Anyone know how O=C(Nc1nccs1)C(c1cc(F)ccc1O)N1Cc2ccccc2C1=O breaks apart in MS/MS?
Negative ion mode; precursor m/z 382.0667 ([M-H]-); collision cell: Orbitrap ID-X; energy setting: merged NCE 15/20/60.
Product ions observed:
Mass	65.014	71.991	99.002	151.020	249.013	254.061	282.056	382.065
Relative	9	3	40	33	3	16	100	18
label	-	-	C3H3N2S-	C8H4FO2-	-	-	-	C19H13FN3O3S-
